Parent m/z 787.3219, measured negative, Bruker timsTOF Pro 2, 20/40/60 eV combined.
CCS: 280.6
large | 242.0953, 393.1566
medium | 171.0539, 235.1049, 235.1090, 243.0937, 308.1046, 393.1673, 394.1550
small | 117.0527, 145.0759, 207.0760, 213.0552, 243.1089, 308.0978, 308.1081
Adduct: [2M-H]-
Neutral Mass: 394.1641
Formula: C21H22N4O4
Fragments: 393.1566 C21H21N4O4-, 308.1046 C17H14N3O3-, 242.0953 C13H12N3O2-, 235.1090 C12H15N2O3-
Smiles: CCN(CC(=O)Nc1ccc2c(c1)OCCO2)C(=O)CNc1ccc(C#N)cc1
